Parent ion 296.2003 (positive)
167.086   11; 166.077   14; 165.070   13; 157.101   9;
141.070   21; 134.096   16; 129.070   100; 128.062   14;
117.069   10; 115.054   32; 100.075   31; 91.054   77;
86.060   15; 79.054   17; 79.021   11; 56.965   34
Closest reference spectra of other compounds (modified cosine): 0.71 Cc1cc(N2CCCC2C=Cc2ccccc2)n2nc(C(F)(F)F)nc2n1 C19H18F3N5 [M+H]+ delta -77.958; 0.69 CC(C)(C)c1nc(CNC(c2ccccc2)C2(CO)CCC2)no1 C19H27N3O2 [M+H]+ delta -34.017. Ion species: [M+H-H2O]+. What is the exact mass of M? 313.2042. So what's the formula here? C20H27NO2. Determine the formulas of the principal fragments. 141.070 C11H9+, 129.070 C10H9+, 115.054 C9H7+, 100.075 C5H10NO+, 91.054 C7H7+. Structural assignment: OC(CC#CCN1CCOCC1)(c1ccccc1)C1CCCC1. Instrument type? Orbitrap ID-X. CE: NCE 60%.
